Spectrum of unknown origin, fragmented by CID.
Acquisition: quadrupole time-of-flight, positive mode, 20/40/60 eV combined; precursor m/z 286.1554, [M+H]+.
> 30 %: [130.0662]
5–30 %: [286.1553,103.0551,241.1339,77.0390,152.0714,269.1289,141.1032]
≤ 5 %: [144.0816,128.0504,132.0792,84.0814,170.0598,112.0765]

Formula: C16H19N3O2
Groups: amide; benzene ring; indole; piperidine
Name: 1-[2-(1H-indol-1-yl)acetyl]piperidine-3-carboxamide
Smiles: NC(=O)C1CCCN(C(=O)Cn2ccc3ccccc32)C1
